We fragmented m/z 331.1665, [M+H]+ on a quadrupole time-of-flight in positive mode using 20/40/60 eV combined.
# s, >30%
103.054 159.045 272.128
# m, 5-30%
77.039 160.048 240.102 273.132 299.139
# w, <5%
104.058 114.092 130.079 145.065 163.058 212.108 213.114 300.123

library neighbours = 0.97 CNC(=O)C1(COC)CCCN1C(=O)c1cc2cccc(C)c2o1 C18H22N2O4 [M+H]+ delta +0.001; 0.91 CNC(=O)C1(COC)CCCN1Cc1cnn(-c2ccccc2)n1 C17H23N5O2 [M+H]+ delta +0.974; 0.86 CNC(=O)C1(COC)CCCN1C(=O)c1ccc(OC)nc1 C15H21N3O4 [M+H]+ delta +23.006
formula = C18H22N2O4
fragments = 272.128 C16H18NO3+, 159.045 C10H7O2+, 103.054 C8H7+
diagnostic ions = 77.039 = phenyl
smiles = CNC(=O)C1(COC)CCCN1C(=O)c1cc2cc(C)ccc2o1
name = 2-(methoxymethyl)-N-methyl-1-(5-methyl-1-benzofuran-2-carbonyl)pyrrolidine-2-carboxamide
